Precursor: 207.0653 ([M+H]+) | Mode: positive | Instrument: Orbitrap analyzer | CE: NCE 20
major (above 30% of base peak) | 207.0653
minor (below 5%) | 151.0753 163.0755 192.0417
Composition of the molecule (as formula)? C11H10O4
Class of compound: Phenylpropanoids and polyketides > Coumarins and derivatives
Which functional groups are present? methoxy; benzene ring
Tentative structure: COc1cc(OC)c2ccc(=O)oc2c1
Which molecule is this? citropten
